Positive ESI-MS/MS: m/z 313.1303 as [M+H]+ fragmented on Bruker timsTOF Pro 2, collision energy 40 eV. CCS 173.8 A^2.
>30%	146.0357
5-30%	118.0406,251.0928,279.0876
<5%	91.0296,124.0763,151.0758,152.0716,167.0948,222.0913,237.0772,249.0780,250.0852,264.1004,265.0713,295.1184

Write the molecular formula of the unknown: C16H16N4O3. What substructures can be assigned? amide; methoxy; benzene ring; imidazole; pyrimidine. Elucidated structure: COc1cc(C)c(NC(=O)c2cn3cccnc3n2)cc1OC.
